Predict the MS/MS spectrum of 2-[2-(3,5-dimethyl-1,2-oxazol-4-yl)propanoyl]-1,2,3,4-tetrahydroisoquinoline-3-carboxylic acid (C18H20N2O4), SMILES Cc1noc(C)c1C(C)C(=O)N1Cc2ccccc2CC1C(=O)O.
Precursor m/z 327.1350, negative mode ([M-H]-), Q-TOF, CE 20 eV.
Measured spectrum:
DOMINANT (>30%) at m/z 176.072	327.136	242.120.
INTERMEDIATE (5-30%) at m/z 198.092	224.107	283.146.
MINOR (<5%) at m/z 109.030	158.061.
